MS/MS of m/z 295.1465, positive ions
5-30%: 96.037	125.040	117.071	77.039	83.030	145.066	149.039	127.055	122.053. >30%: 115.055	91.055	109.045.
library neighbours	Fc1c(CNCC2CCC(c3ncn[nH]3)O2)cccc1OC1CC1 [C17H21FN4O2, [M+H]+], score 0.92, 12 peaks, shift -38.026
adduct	[M+H]+
neutral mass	294.1380
formula	C15H19FN2O3
precursor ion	C15H20FN2O3+
smiles	O=C(NCc1cccc(OC2CC2)c1F)NC1CCOC1
instrument	Bruker timsTOF Pro 2
collision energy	60 eV
